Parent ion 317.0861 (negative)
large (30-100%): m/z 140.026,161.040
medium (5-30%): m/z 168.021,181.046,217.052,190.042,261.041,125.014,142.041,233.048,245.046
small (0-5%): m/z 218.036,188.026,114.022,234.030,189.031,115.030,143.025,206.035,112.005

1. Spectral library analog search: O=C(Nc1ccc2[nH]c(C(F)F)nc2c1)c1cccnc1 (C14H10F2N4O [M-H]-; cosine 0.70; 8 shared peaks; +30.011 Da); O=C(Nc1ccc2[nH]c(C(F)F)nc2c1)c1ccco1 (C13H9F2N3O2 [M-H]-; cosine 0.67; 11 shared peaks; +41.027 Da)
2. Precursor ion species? [M-H]-
3. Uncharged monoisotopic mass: 318.0928
4. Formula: C15H12F2N4O2
5. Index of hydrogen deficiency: 11
6. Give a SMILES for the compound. n1c(C(F)F)[nH]c2ccc(NC(=O)c3cccnc3OC)cc12
7. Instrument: Bruker timsTOF Pro 2
8. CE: 60 eV
9. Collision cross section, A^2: 170.0
